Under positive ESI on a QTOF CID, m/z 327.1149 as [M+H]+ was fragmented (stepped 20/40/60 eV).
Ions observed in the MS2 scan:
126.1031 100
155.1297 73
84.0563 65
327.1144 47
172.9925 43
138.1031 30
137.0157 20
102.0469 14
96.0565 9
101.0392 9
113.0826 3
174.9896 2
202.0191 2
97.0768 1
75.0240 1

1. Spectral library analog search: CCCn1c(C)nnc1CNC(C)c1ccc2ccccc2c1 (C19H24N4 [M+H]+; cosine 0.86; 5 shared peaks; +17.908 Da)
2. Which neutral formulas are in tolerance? C18H15FN2O3 (+2.9 ppm), C15H20Cl2N4 (+3.4 ppm), C13H15F5N2O2 (+6.9 ppm), C13H24ClO5P (+8.1 ppm), C15H16F6O (-8.9 ppm); 65 CHNOPSFCl formulas within 10 ppm
3. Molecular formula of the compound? C15H20Cl2N4
4. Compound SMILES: n1(CCC)c(C)nnc1CNC(C)c1ccc(Cl)cc1Cl
5. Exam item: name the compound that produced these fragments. [(1R)-1-(2,4-dichlorophenyl)ethyl][(5-methyl-4-propyl-4H-1,2,4-triazol-3-yl)methyl]amine
